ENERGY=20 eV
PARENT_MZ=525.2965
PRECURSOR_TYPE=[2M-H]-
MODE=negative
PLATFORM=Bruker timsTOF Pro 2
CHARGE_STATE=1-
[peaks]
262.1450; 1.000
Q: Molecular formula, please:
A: C15H21NO3
Q: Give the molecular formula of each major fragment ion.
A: 262.1450 C15H20NO3-
